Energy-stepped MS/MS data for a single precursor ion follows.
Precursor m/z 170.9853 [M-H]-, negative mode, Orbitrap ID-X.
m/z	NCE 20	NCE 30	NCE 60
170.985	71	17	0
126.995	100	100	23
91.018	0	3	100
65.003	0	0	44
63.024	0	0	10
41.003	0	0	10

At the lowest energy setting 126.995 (C6H4ClO-) is the base peak; at the highest, 91.018 (C6H3O-) is.
1. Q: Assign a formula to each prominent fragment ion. 126.995 C6H4ClO-; 91.018 C6H3O-; 63.024 C5H3-
2. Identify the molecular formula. C7H5ClO3
3. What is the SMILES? O=C(O)c1ccc(Cl)cc1O
4. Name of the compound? 4-Chlorosalicylic acid
